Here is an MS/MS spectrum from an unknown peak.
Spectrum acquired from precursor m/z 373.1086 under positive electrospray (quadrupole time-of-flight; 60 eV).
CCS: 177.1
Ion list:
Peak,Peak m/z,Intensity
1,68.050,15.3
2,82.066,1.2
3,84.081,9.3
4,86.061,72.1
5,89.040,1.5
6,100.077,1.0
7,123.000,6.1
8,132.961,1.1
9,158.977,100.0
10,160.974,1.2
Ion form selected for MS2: [M+H]+
Assign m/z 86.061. C4H8NO+
Which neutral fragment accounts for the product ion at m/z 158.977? C10H18N2O3
Write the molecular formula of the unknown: C17H22Cl2N2O3
Present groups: amide, alcohol, secondary amine, benzene ring, piperidine, pyrrolidine, aryl chloride
Give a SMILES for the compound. O=C(C1CC(O)CN1)N1CCC(OCc2ccc(Cl)c(Cl)c2)CC1
